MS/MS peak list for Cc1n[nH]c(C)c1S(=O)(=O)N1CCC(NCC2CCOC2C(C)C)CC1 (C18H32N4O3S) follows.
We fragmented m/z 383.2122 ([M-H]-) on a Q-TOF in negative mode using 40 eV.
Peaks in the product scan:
#1 94.0540[0.222] <C5H6N2->
#2 110.0495[0.154]
#3 158.0158[1.000] <C5H6N2O2S->
#4 383.2125[0.975] <C18H31N4O3S->
